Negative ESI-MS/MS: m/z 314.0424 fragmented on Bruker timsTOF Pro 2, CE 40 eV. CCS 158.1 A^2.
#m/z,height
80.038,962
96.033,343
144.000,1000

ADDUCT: [M-H]-
CANDIDATE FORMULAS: C12H11F2N3O3S (+2.4 ppm), C9H16Cl2FN5S (+2.9 ppm), C12H14ClF4NS (+8.0 ppm); 71 CHNOPSFCl formulas within 10 ppm
FORMULA: C12H11F2N3O3S
FRAGMENTS: 80.038 C4H4N2-
SMILES: Cc1[nH]ncc1S(=O)(=O)N1CCOc2cc(F)c(F)cc21
NAME: 6,7-difluoro-4-[(5-methyl-1H-pyrazol-4-yl)sulfonyl]-3,4-dihydro-2H-1,4-benzoxazine
